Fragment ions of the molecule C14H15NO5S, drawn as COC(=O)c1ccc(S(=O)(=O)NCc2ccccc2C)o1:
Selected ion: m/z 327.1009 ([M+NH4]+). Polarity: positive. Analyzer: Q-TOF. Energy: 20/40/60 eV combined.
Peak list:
77.0387;0.071 79.0540;0.058 85.0286;0.021 103.0543;0.055 105.0701;1.000 113.0235;0.035 188.9863;0.050 218.0124;0.059
